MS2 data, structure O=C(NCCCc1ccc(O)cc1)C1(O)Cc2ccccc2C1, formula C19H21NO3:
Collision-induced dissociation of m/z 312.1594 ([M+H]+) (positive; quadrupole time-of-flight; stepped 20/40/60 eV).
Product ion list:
77.038,12 | 79.054,7 | 91.054,5 | 103.055,5 |
105.070,27 | 107.050,59 | 115.055,16 | 117.070,50 |
133.065,100 | 135.045,4 | 135.079,4 | 143.050,5 |
152.108,6 | 160.076,4 | 178.087,30 | 294.149,2 |
312.160,12
Collision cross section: 168.1
